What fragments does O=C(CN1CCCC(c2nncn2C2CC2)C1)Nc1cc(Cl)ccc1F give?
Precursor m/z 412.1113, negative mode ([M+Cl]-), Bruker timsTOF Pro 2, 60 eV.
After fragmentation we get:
MZ         I(rel)
=====================
94.0419    6
96.0572    7
116.0132   10
142.0036   6
151.9910   100
166.0050   7
172.0890   4
175.0979   5
CCS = 196.1
